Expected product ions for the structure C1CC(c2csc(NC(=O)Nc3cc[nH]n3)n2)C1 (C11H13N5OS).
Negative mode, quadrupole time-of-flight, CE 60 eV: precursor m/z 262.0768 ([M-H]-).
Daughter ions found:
strong, above 30% of base peak: [108.020 [C4H2N3O-]]
medium, 5-30%: [82.040 [C3H4N3-], 125.018 [C5H5N2S-]]
weak, below 5%: [97.995 [C3H2N2S-], 125.014]
